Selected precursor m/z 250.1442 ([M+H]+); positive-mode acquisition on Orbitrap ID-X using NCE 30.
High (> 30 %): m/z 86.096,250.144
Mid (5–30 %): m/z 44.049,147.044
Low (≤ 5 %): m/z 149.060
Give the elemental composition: C14H19NO3
Any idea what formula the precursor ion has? C14H20NO3+
Best-matching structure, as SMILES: CCCN1CCOC2c3cc(O)ccc3OCC21
